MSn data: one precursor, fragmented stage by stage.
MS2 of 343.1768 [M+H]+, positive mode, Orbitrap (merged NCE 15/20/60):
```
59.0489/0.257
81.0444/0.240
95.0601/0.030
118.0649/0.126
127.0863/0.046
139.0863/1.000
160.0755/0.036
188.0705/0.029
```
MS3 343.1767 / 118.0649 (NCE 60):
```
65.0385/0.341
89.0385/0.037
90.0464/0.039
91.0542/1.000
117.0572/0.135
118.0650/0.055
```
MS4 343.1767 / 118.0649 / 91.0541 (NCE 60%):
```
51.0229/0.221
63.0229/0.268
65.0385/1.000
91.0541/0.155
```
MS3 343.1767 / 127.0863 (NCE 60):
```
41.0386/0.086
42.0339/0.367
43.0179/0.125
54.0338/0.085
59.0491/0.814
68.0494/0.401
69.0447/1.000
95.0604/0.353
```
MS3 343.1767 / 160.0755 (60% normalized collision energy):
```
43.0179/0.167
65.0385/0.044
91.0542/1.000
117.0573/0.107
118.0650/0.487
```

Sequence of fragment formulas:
C18H23N4O3+, minus C10H15N3O3 gives C8H8N+, minus CHN gives C7H7+
C18H23N4O3+, minus C12H12N2O2 gives C6H11N2O+
C18H23N4O3+, minus C8H13N3O2 gives C10H10NO+
- So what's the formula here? C18H22N4O3
- Proposed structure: COCCn1cc(CNC(=O)C2Cc3ccccc3N2C(C)=O)cn1
